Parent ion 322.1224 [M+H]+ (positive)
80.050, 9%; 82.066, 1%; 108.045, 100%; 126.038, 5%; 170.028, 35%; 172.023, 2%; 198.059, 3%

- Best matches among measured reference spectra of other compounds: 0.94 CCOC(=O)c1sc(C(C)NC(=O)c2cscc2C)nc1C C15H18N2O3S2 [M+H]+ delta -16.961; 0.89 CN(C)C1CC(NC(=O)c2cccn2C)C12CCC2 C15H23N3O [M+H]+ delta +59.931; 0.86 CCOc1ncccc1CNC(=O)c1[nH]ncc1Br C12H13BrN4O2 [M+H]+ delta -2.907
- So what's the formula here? C15H19N3O3S
- Groups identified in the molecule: ester; amide; thiazole
- Write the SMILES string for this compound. CCOC(=O)c1sc(C(C)NC(=O)c2cccn2C)nc1C
- Instrument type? Bruker timsTOF Pro 2
- CE: 40 eV
- Collision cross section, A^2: 176.8
